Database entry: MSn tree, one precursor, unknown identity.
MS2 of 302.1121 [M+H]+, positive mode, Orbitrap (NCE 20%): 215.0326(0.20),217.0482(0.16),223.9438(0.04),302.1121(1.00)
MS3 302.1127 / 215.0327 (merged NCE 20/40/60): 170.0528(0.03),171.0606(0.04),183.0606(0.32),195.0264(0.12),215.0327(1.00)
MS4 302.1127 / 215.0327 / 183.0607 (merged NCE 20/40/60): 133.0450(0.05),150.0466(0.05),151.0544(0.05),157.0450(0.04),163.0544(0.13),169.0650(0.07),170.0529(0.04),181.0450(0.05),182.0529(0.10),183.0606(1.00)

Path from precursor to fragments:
C16H17FN3S+, minus C3H9N3 gives C13H8FS+, minus S gives C13H8F+
formula: C16H16FN3S
smiles: c1cc(Sc2ccccc2CNC2=NCCN2)ccc1F
name: N-(4,5-dihydro-1H-imidazol-2-yl)-N-{2-[(4-fluorophenyl)sulfanyl]benzyl}amine
